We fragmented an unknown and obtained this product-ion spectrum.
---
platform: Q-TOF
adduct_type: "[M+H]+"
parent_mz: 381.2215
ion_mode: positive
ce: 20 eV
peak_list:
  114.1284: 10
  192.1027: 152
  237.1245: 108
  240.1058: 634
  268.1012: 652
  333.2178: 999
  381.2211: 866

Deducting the [M+H]+ adduct from the precursor gives 381.2215 - 1.0073 = 380.2142 Da.
Elemental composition C20H32N2O3S (+2.3 ppm, RDBE 6), picked from 49 formulas within 10 ppm.
Subformula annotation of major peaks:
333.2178 C19H29N2O3+, loss of methanethiol (CH4S)
268.1012 C13H18NO3S+, loss of C7H15N
240.1058 C12H18NO2S+, loss of C8H15NO
237.1245 C12H17N2O3+, loss of C8H16S
192.1027 C11H14NO2+, loss of C9H19NOS
Rough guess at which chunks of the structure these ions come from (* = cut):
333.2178 *CCC(C(=O)NC1CCCCCC1)N1C(=O)C2CCCCC2C1=O
268.1012 *C(=O)C(CCSC)N1C(=O)C2CCCCC2C1=O
240.1058 *C(CCSC)N1C(=O)C2CCCCC2C1=O
237.1245 *CCC(C(=O)N*)N1C(=O)C2CCCCC2C1=O
This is N-cycloheptyl-2-(1,3-dioxo-octahydro-1H-isoindol-2-yl)-4-(methylsulfanyl)butanamide (C20H32N2O3S): CSCCC(C(=O)NC1CCCCCC1)N1C(=O)C2CCCCC2C1=O
